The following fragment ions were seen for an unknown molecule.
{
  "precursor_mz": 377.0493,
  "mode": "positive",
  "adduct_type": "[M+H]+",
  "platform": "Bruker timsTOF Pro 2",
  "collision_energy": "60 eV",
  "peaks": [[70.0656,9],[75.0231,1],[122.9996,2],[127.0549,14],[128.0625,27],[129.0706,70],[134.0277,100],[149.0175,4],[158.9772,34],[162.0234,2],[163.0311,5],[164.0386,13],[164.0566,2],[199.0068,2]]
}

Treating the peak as [M+H]+ leaves a neutral of 377.0493 - 1.0073 = 376.0420 Da.
Candidates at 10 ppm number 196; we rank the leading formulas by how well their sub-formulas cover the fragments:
C16H7F3N4O4 +0.2 ppm, 100%
C14H10ClFN8S -0.4 ppm, 100%
C15H18Cl2N2O3S +1.3 ppm, 100%
Although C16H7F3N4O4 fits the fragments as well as C15H18Cl2N2O3S does, the formula is C15H18Cl2N2O3S (+1.3 ppm, RDBE 7).
Proposed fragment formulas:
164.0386 C5H10NO3S+, loss of C10H9Cl2N
134.0277 C4H8NO2S+, loss of C11H11Cl2NO
129.0706 C10H9+, loss of C5H10Cl2N2O3S
128.0625 C10H8+, loss of C5H11Cl2N2O3S
127.0549 C10H7+, loss of C5H12Cl2N2O3S
Fragment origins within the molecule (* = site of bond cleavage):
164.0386 *C(=O)CN1CCCS1(=O)=O
134.0277 *CN1CCCS1(=O)=O
With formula C15H18Cl2N2O3S, the structure that explains the spectrum is C1CCS(=O)(=O)N1CC(=O)N1CCCC1c1ccc(Cl)c(Cl)c1.
